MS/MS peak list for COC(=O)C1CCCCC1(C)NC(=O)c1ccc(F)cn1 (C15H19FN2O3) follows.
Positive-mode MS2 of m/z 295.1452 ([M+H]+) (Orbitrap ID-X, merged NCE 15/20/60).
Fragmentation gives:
High, >30%:
95.085,114.035,123.080,141.046,142.030,263.119
Mid, 5-30%:
55.054,67.054,93.070,155.107,295.145
